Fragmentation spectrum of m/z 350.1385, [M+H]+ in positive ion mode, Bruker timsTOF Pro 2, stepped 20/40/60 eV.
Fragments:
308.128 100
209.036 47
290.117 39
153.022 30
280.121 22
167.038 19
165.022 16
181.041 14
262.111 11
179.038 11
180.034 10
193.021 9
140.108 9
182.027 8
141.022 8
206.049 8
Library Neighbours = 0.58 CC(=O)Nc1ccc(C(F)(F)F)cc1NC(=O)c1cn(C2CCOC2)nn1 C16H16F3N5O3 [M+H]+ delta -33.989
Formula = C16H20ClN5O2
Fragments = 308.128 C14H19ClN5O+, 290.117 C14H17ClN5+, 167.038 C8H8ClN2+, 165.022 C8H6ClN2+, 153.022 C7H6ClN2+, 141.022 C6H6ClN2+
Groups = amide; benzene ring; aryl chloride
Smiles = CC(=O)Nc1ccc(Cl)cc1NC(=O)c1cn(CCC(C)C)nn1
